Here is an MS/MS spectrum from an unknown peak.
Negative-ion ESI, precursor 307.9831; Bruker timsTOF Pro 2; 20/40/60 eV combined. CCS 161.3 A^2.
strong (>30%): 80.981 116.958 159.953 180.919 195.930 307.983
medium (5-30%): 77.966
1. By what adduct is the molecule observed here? [M-H]-
2. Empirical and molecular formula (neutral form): C10H12ClNO4S2
3. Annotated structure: s1c(Cl)ccc1S(=O)(=O)NC1(C(=O)O)CCCC1
